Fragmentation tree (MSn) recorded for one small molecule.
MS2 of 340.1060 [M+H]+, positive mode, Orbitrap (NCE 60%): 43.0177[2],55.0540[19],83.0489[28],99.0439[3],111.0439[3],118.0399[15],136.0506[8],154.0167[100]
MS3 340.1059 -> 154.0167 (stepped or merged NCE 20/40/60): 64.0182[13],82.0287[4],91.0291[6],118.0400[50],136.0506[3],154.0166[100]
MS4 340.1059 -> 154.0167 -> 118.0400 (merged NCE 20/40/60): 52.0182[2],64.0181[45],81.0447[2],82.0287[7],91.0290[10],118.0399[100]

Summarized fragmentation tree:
C15H19ClN3O4+ -(C9H14O4)-> C6H5ClN3+ -(ClH)-> C6H4N3+
Which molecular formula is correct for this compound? C15H18ClN3O4
Assigned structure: O1C(n2ccc3c(Cl)ncnc32)C2OC(C)(C)OC2(C)C1CO
